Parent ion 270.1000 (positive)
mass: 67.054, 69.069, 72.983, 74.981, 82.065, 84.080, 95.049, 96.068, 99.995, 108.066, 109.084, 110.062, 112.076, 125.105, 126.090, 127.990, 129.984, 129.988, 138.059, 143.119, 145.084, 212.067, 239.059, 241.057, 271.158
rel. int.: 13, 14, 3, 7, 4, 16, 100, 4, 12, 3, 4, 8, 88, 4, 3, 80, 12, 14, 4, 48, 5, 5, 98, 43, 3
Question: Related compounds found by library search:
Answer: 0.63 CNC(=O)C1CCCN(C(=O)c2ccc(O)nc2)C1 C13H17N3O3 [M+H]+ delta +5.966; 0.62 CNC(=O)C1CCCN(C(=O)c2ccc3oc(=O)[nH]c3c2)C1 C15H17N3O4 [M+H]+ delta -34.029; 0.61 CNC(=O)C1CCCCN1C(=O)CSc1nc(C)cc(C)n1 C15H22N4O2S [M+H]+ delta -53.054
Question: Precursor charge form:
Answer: [M+H]+
Question: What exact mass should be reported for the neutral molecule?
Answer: 269.0931
Question: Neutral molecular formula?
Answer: C12H16ClN3O2
Question: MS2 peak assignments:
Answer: 239.059 C11H12ClN2O2+; 143.119 C7H15N2O+; 127.990 C5H3ClNO+; 112.076 C6H10NO+; 95.049 C6H7O+
Question: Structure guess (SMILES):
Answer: CNC(=O)C1CCCC1NC(=O)c1cc(Cl)c[nH]1
Question: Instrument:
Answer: Bruker timsTOF Pro 2
Question: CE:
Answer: stepped 20/40/60 eV
Question: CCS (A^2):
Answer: 160.8
